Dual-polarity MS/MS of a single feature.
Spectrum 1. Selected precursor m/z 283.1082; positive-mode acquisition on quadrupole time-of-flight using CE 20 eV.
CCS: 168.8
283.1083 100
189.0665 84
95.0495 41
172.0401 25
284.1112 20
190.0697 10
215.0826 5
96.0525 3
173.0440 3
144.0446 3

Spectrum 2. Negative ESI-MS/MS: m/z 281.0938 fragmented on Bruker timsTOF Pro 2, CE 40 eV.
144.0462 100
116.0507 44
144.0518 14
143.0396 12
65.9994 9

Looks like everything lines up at 282.1009 from 283.1082 as [M+H]+, 282.1011 from 281.0938 as [M-H]- neutral.
1. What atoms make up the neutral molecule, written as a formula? C16H14N2O3
2. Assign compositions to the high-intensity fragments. from the [M+H]+ precursor, 215.0826 C12H11N2O2+; 189.0665 C10H9N2O2+; 172.0401 C10H6NO2+; 95.0495 C6H7O+
3. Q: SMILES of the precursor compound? CC(NC(=O)c1cc(O)nc2ccccc12)c1ccco1
